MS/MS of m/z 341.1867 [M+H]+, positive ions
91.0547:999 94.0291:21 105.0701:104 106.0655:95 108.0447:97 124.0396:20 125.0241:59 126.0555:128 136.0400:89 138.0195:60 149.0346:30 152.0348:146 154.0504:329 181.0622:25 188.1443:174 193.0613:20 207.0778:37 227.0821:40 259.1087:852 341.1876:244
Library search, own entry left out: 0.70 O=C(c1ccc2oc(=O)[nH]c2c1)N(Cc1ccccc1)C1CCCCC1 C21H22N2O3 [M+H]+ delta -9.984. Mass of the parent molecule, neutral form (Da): 340.1787. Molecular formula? C20H24N2O3. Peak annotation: 259.1087 C14H15N2O3+; 188.1443 C13H18N+; 154.0504 C7H8NO3+; 152.0348 C7H6NO3+; 126.0555 C6H8NO2+; 108.0447 C6H6NO+; 106.0655 C7H8N+; 91.0547 C7H7+. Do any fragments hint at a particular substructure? 91.0547 = benzyl/tropylium. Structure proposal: COc1cc(=O)[nH]cc1C(=O)N(Cc1ccccc1)C1CCCCC1. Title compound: N-benzyl-N-cyclohexyl-4-methoxy-6-oxo-1,6-dihydropyridine-3-carboxamide. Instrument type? Bruker timsTOF Pro 2. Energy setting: 40 eV. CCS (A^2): 184.8.
